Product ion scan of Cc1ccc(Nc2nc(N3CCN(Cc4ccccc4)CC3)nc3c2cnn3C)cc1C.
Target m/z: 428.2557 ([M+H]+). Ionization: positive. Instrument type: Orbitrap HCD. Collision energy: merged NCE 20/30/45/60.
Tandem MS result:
- (91.054) 21 C7H7+
- (252.124) 20 C14H14N5+
- (267.135) 7 C14H15N6+
- (268.143) 4 C14H16N6+
- (269.151) 8 C14H17N6+
- (281.151) 11 C15H17N6+
- (293.151) 4 C16H17N6+
- (295.167) 100 C16H19N6+
- (321.182) 3 C18H21N6+
- (323.198) 10 C18H23N6+
- (336.193) 3 C18H22N7+
- (428.256) 69 C25H30N7+
